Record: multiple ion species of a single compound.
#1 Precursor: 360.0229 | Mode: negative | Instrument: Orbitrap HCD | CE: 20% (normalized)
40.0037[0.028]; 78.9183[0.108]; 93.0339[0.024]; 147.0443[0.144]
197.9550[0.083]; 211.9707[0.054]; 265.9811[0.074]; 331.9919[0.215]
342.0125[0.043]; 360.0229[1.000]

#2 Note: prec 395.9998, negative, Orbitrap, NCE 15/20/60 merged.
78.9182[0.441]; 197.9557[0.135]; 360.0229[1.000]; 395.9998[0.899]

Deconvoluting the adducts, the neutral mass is 361.0302 from 360.0229 as [M-H]-, 361.0304 from 395.9998 as [M+Cl]-.
Question: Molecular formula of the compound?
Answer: C17H16BrNO3
Question: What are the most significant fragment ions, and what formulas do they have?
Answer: from the [M-H]- precursor, 331.9919 C15H11BrNO3-, 265.9811 C11H9BrNO2-, 197.9550 C7H5BrNO-, 147.0443 C9H7O2-, 78.9183 Br-
Question: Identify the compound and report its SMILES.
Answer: O=C(NCC1(O)CCOc2ccccc21)c1cccc(Br)c1
